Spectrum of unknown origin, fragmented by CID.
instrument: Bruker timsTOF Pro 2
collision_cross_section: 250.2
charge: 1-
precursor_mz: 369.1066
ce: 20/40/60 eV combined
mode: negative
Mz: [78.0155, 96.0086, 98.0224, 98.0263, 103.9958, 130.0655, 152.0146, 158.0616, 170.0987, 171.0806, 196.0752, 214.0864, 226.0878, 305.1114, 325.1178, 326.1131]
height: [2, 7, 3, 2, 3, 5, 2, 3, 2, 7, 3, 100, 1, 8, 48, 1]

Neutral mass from [M-H]-: 369.1066 + 1.0073 = 370.1139 Da.
At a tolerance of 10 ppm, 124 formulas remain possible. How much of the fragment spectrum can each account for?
C17H17F3N2O4 -0.4 ppm, 99%
C11H18F3N6O3P +2.3 ppm, 99%
C12H15FN8O5 -2.9 ppm, 99%
C20H19FN2O2S -3.4 ppm, 100%
Tie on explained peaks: C17H17F3N2O4 vs C20H19FN2O2S. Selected C17H17F3N2O4 at -0.4 ppm, RDBE 9.
Going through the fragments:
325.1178 C16H16F3N2O2-, loss of carbon dioxide (CO2)
214.0864 C13H12NO2-, loss of C4H4F3NO2
171.0806 C12H11O-, loss of C5H5F3N2O3
130.0655 C9H8N-, loss of C8H8F3NO4
96.0086 C4H2NO2-, loss of C13H14F3NO2
It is 2-[5-oxo-1-(2,2,2-trifluoroethyl)pyrrolidine-3-carbonyl]-1,2,3,4-tetrahydroisoquinoline-4-carboxylic acid, C17H17F3N2O4; SMILES string O=C(O)C1CN(C(=O)C2CC(=O)N(CC(F)(F)F)C2)Cc2ccccc21.
